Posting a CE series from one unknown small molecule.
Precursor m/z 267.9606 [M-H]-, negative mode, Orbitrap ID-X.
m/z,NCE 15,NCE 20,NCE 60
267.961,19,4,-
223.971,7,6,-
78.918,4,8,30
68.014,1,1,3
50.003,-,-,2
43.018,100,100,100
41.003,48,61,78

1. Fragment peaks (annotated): 78.918 Br-, 43.018 C2H3O-, 41.003 C2HO-
2. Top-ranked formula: C10H8BrNO3
3. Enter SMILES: O=C(O)C1CC(c2cccc(Br)c2)=NO1
